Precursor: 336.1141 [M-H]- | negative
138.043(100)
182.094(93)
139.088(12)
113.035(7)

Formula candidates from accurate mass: C14H19N5O3S (+1.5 ppm), C12H24N3O4PS (-3.4 ppm), C10H23F3N3O2PS (+3.9 ppm), C17H21FNO3P (-8.7 ppm); 62 CHNOPSFCl formulas within 10 ppm. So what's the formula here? C14H19N5O3S. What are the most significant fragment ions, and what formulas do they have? 182.094 C8H12N3O2-, 139.088 C7H11N2O-, 113.035 C4H5N2O2-. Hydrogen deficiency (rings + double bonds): 8. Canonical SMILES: Cc1nc(NC(=O)N2CCC3(CC2)NC(=O)N(C)C3=O)sc1C. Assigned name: N-(4,5-dimethyl-1,3-thiazol-2-yl)-3-methyl-2,4-dioxo-1,3,8-triazaspiro[4.5]decane-8-carboxamide. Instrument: Bruker timsTOF Pro 2. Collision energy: 60 eV. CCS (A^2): 185.8.
